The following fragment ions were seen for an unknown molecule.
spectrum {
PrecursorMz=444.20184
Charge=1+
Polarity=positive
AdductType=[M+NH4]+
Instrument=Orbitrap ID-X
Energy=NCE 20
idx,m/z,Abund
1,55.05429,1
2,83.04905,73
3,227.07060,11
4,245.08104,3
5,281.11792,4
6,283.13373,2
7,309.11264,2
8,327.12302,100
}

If [M+NH4]+ is correct, the neutral compound is 444.20184 - 18.0338 = 426.1680 Da.
The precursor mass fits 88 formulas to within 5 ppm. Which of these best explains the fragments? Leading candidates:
C15H28FN4O7P +0.1 ppm, 97%
C16H28ClFN4O6 -0.3 ppm, 99%
C24H26O7 +0.4 ppm, 100%
C18H33ClFN2O2PS +1.7 ppm, 98%
Coverage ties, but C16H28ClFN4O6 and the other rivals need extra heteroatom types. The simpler C24H26O7 is right (+0.4 ppm; RDBE 12).
Fragment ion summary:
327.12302 C19H19O5+, loss of C5H11NO2
281.11792 C18H17O3+, loss of C6H13NO4
245.08104 C14H13O4+, loss of C10H17NO3
227.07060 C14H11O3+, loss of C10H19NO4
83.04905 C5H7O+, loss of C19H23NO6
Putative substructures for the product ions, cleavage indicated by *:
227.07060 *C1c2c(ccc3ccc(=O)oc23)OC(C)(C)C1*
Based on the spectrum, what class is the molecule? Coumarins and derivatives / Pyranocoumarins
On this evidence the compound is [8,8-dimethyl-9-(3-methylbut-2-enoyloxy)-2-oxo-9,10-dihydropyrano[2,3-f]chromen-10-yl] 3-methylbut-2-enoate (C24H26O7), SMILES CC(C)=CC(=O)OC1c2c(ccc3ccc(=O)oc23)OC(C)(C)C1OC(=O)C=C(C)C.
